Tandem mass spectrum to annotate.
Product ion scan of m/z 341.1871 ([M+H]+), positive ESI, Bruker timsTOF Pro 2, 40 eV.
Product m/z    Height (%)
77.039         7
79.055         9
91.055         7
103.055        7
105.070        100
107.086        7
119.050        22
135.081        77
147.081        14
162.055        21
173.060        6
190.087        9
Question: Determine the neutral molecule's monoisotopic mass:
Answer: 340.1787
Question: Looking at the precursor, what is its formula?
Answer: C20H25N2O3+
Question: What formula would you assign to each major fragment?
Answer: 190.087 C11H12NO2+, 162.055 C9H8NO2+, 147.081 C10H11O+, 135.081 C9H11O+, 119.050 C8H7O+, 105.070 C8H9+, 103.055 C8H7+, 79.055 C6H7+
Question: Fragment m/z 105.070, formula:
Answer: C8H9+
Question: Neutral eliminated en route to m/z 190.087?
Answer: C9H13NO
Question: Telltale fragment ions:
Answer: 91.055 = benzyl/tropylium, 77.039 = phenyl
Question: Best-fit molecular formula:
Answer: C20H24N2O3
Question: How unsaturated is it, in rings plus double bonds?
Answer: 10
Question: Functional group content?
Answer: methoxy; urea; benzene ring; pyrrolidine
Question: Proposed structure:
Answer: COc1cc(C)ccc1CNC(=O)N1CCC(Oc2ccccc2)C1
